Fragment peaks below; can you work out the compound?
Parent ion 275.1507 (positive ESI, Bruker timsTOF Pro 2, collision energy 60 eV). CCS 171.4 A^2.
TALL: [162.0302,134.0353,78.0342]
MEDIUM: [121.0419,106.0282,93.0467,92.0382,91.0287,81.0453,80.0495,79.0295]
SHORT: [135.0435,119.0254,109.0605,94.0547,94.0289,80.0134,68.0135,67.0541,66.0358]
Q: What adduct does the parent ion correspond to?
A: [M+H]+
Q: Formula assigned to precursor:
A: C14H19N4O2+
Q: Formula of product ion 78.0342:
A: C5H4N+
Q: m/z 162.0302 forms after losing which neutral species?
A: C7H15N
Q: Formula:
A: C14H18N4O2
Q: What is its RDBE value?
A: 8
Q: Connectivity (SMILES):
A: O=C(NCC1CCCCC1)c1ccc2n[nH]c(=O)n2c1
